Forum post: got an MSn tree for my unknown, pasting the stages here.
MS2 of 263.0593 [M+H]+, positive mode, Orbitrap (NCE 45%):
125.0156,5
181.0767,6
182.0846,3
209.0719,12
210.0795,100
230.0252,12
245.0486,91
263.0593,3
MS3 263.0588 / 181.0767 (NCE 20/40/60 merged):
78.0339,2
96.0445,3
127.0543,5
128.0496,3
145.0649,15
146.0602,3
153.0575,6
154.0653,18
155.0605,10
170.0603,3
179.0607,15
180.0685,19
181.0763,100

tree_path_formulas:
C13H12ClN2O2+, minus CH3ClO2 gives C12H9N2+
formula: C13H11ClN2O2
class: Pyridines and derivatives / Pyridinecarboxylic acids and derivatives
smiles: Cc1c(Cl)cccc1Nc1ncccc1C(=O)O
name: Clonixin
